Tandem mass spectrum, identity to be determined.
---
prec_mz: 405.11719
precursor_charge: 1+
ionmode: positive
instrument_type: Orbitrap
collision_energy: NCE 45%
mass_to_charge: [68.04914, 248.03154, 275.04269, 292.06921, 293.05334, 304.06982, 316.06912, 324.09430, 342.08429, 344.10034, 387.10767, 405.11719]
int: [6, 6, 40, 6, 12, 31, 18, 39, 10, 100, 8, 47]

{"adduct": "[M+H]+", "formula": "C19H15F3N4O3", "class": "Organoheterocyclic compounds > Diazanaphthalenes > Naphthyridines", "name": "Tosufloxacin", "smiles": "NC1CCN(c2nc3c(cc2F)c(=O)c(C(=O)O)cn3-c2ccc(F)cc2F)C1"}
